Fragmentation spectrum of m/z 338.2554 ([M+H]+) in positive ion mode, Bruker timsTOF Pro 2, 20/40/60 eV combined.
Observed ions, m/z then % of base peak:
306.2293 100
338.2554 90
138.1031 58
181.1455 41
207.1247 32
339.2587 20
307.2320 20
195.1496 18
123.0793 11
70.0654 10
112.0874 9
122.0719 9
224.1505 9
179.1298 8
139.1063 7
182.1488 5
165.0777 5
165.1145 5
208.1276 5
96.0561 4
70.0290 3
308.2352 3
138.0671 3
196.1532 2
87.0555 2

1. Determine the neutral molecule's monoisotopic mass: 337.2478
2. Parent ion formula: C17H32N5O2+
3. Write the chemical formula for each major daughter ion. 306.2293 C16H28N5O+; 181.1455 C9H17N4+; 138.1031 C7H12N3+
4. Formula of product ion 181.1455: C9H17N4+
5. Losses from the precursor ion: CH4O (methanol) to 306.2293
6. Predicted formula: C17H31N5O2
7. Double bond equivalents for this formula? 5
8. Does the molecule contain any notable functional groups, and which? methoxy, urea
9. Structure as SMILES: C(CC)(CC)(CNC(=O)N1CCn2c(C(C)C)nnc2C1C)OC
